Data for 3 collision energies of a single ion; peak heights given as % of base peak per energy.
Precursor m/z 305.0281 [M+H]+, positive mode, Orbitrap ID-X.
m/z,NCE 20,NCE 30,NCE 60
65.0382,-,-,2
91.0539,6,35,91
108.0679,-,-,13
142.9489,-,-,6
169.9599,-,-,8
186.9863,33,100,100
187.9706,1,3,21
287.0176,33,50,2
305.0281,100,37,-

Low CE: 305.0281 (C14H14BrN2O+) most intense. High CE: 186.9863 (C6H8BrN2+) most intense.
FORMULA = C14H13BrN2O
SMILES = Cc1nc(NC(=O)Cc2ccccc2)ccc1Br
NAME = N-(5-bromo-6-methylpyridin-2-yl)-2-phenylacetamide
